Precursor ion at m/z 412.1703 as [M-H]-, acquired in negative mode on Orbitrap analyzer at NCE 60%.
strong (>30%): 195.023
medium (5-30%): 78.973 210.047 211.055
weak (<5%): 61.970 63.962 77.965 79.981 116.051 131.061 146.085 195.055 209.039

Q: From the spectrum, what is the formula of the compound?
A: C22H27N3O3S
Q: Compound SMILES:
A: Cc1cc(C)c2c(c1)N(CC(=O)N1c3ccc(S(N)(=O)=O)cc3CC1C)CCC2
